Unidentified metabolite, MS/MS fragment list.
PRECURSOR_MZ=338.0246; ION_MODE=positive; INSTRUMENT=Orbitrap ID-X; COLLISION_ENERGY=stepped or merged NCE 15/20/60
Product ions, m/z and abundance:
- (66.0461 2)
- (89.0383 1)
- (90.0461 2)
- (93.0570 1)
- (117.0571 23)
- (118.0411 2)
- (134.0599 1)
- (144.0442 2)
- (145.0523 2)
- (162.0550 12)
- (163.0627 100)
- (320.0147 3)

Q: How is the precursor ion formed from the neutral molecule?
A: [M+H]+
Q: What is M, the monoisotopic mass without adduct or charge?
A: 337.0176
Q: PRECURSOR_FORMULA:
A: C15H13ClNO4S+
Q: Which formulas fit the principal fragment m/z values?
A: 163.0627 C9H9NO2+; 162.0550 C9H8NO2+; 117.0571 C8H7N+
Q: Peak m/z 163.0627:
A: C9H9NO2+
Q: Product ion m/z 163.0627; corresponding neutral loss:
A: C6H4ClO2S
Q: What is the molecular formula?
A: C15H12ClNO4S
Q: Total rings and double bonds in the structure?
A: 10
Q: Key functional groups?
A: carboxylic acid, aniline nitrogen, sulfonamide, benzene ring, aryl chloride
Q: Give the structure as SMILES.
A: O=C(O)c1cccc2c1N(S(=O)(=O)c1ccccc1Cl)CC2
